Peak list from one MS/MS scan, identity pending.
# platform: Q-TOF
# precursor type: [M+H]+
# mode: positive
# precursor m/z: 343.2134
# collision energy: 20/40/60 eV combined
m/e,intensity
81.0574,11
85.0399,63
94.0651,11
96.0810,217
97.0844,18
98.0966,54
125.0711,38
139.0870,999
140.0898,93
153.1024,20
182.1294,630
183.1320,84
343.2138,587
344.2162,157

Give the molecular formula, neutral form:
C19H26N4O2
Structure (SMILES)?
O=C(CCN1CCC(N2CCNC2=O)CC1)N1CCc2ccccc21
